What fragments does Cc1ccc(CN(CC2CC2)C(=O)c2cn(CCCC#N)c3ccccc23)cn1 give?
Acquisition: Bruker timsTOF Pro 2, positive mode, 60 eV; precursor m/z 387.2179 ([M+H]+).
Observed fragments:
major: 108.0815, 144.0455, 211.0872
moderate: 93.0579, 106.0662, 107.0734, 116.0505, 130.0664, 143.0374
minor: 77.0394, 89.0393, 121.0768, 129.0582, 143.0741, 155.0613, 156.0817, 157.0529, 158.0608, 170.0615, 221.1083
Collision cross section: 194.4
